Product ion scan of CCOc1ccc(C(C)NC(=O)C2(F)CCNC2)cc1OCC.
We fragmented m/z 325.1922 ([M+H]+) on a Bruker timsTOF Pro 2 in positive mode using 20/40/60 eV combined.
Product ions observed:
[91.055, 35%];[109.066, 3%];[119.050, 19%] (C8H7O+);[137.060, 47%];[165.091, 39%] (C10H13O2+);[193.123, 100%]
